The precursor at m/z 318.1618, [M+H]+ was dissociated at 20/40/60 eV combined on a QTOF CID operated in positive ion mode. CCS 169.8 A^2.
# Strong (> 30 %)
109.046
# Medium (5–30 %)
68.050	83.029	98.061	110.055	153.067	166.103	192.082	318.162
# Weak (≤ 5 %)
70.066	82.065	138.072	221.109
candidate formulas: C18H24NO2P (+0.2 ppm), C10H20FN9S (-0.4 ppm), C17H20FN3O2 (+1.8 ppm), C14H24ClF4N (+3.7 ppm), C10H25FN3O5P (+9.3 ppm); 29 CHNOPSFCl formulas within 10 ppm
formula: C17H20FN3O2
precursor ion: C17H21FN3O2+
diagnostic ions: 109.046 = fluorobenzyl
smiles: Cc1noc(C)c1CNC(=O)N(Cc1cccc(F)c1)C1CC1
